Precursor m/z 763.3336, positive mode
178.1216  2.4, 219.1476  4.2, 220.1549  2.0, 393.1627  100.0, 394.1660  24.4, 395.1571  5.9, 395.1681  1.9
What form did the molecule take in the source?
[2M+Na]+
Formula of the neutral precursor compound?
C18H27FN2O3S
Formula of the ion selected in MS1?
C36H54F2N4NaO6S2+
Connectivity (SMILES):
CC(C)C(C)NC(=O)C1CCN(S(=O)(=O)Cc2ccc(F)cc2)CC1
Instrument:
Bruker timsTOF Pro 2
CE:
60 eV
CCS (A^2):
269.2
